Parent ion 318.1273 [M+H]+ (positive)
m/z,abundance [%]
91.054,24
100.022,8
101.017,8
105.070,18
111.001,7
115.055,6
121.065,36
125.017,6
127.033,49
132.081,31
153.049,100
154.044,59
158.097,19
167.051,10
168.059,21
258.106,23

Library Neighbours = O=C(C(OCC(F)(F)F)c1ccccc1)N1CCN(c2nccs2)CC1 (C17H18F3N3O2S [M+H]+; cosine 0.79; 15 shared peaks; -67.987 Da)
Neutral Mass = 317.1198
Formula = C16H19N3O2S
Fragments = 154.044 C6H8N3S+, 153.049 C7H9N2S+, 132.081 C9H10N+, 127.033 C5H7N2S+, 121.065 C8H9O+
Groups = amide; methoxy; benzene ring; piperazine; thiazole
Smiles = COC(C(=O)N1CCN(c2nccs2)CC1)c1ccccc1
Name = 2-methoxy-2-phenyl-1-[4-(1,3-thiazol-2-yl)piperazin-1-yl]ethan-1-one
Instrument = Bruker timsTOF Pro 2
Collision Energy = 40 eV
Ccs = 169.6
